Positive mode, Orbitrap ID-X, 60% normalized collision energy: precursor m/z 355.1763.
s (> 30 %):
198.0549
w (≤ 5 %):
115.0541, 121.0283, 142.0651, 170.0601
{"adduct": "[M+H]+", "formula": "C19H22N4O3", "fragments": "198.0549 C12H8NO2+, 170.0601 C11H8NO+", "groups": "amide; urea; benzene ring; pyridine; piperazine", "smiles": "CCNC(=O)N1CCN(C(=O)c2cnccc2Oc2ccccc2)CC1"}
